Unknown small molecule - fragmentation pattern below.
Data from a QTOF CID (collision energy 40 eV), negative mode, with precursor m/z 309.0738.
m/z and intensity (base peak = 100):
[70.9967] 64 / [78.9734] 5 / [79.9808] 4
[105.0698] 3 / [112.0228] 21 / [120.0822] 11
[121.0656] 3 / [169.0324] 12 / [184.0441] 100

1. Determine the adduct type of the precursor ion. [M-H]-
2. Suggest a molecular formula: C14H18N2O2S2
3. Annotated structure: c1(C)ccc(C)cc1S(=O)(=O)NCc1sc(C)nc1C
